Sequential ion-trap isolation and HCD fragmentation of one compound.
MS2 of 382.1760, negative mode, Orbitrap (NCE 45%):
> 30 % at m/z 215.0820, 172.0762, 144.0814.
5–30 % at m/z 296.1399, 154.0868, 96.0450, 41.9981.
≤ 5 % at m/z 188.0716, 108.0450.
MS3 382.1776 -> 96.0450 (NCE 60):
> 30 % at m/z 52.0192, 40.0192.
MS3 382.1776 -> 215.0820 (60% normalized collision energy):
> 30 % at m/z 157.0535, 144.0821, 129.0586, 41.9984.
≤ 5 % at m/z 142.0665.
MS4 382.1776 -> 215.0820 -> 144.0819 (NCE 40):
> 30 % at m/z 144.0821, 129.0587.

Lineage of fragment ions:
C21H24N3O4- -(C16H18N2O3)-> C5H6NO-
C21H24N3O4- -(C9H13NO2)-> C12H11N2O2- -(C2HNO2)-> C10H10N-
adduct	[M+HCOO]-
formula	C20H23N3O2
smiles	CN(CCCc1cc(-c2ccccc2)no1)C(=O)C1(C#N)CCCC1
